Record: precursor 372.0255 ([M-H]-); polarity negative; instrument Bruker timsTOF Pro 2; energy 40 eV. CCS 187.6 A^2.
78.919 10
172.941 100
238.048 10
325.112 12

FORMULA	C15H17BrFNO4
DIAGNOSTIC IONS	78.919 = bromide
SMILES	O=C(O)CCN(CC1CCCO1)C(=O)c1ccc(Br)c(F)c1
